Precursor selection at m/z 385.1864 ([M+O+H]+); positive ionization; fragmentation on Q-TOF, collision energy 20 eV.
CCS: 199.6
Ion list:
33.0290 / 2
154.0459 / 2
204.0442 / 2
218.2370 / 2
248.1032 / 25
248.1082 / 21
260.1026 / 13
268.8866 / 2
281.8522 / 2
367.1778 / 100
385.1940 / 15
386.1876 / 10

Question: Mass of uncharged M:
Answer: 368.1848
Question: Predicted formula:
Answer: C20H24N4O3
Question: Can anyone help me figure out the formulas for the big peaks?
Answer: 367.1778 C20H23N4O3+; 260.1026 C13H14N3O3+; 248.1032 C12H14N3O3+
Question: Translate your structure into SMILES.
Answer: O=C(O)Cn1ccc(NC(=O)C2CN(Cc3ccccc3)CC23CCC3)n1
